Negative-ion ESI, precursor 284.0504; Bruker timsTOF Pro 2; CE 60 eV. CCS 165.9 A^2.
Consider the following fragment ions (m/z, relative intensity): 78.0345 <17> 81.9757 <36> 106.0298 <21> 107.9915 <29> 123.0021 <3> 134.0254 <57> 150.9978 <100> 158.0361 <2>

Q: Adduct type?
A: [M-H]-
Q: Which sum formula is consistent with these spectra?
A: C14H11N3O2S
Q: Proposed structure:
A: CC(=O)Nc1ccc(Oc2ncnc3ccsc23)cc1
Q: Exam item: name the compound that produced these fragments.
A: N-(4-{thieno[3,2-d]pyrimidin-4-yloxy}phenyl)acetamide
